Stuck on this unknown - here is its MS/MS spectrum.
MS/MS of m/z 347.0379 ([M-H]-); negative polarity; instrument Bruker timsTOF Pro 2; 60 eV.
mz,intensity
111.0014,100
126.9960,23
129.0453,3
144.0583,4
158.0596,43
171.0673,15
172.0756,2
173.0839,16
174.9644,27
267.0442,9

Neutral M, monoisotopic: 348.0448
Deduce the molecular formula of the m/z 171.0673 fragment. C9H7N4-
Which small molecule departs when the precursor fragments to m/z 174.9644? C9H8N4
So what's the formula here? C15H13ClN4O2S
SMILES: n1c(-c2ccncc2)cc(NS(=O)(=O)c2ccc(Cl)cc2)n1C
